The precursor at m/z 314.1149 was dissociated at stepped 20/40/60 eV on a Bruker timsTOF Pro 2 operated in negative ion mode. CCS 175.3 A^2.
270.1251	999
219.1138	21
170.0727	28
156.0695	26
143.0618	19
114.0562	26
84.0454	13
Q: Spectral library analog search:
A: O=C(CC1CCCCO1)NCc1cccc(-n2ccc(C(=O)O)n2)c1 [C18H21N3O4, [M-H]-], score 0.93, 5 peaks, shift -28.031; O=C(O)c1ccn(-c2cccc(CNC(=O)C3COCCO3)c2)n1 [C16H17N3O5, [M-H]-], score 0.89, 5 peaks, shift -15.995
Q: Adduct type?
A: [M-H]-
Q: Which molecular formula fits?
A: C16H17N3O4
Q: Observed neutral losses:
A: CO2 (carbon dioxide) to 270.1251
Q: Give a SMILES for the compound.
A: O=C(O)c1ccn(-c2cccc(CNC(=O)C3CCCO3)c2)n1
